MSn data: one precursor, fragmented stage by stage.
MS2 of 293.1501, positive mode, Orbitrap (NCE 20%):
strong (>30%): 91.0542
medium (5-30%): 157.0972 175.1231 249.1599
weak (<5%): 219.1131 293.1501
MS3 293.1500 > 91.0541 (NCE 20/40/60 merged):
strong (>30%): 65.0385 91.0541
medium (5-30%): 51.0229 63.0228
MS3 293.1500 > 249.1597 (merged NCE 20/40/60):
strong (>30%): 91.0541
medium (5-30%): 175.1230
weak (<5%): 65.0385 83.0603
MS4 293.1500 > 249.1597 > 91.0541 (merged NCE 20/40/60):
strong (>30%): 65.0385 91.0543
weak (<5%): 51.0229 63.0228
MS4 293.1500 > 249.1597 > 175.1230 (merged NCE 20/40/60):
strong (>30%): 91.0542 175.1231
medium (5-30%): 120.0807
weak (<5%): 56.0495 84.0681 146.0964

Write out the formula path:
C15H21N2O4+ -(C8H14N2O4)-> C7H7+
C15H21N2O4+ -(CO2)-> C14H21N2O2+ -(C7H14N2O2)-> C7H7+
C15H21N2O4+ -(CO2)-> C14H21N2O2+ -(C3H6O2)-> C11H15N2+
{"adduct": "[M+H]+", "formula": "C15H20N2O4", "smiles": "CCOC(=O)C1CNCCN1C(=O)OCc1ccccc1", "name": "1-Benzyl 2-ethyl piperazine-1,2-dicarboxylate"}
